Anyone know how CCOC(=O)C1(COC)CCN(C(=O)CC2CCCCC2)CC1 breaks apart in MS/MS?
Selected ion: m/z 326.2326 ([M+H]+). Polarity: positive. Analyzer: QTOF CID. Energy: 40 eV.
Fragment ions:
mz,intensity
96.0814,79
97.1018,31
124.0763,23
128.1077,35
142.0869,37
156.1025,100
170.1182,51
202.1444,33
